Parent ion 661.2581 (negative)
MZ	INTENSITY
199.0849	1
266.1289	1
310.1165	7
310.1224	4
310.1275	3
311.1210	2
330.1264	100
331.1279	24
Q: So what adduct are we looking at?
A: [2M-H]-
Q: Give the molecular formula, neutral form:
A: C17H18FN3O3
Q: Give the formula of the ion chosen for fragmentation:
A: C34H35F2N6O6-
Q: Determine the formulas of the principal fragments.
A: 330.1264 C17H17FN3O3-
Q: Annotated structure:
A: c1cccc(CC2CN(C(=O)c3c(C(=O)O)cnn3C)CC2F)c1
Q: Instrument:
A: Bruker timsTOF Pro 2
Q: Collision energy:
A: 20 eV
Q: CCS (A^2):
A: 245.9
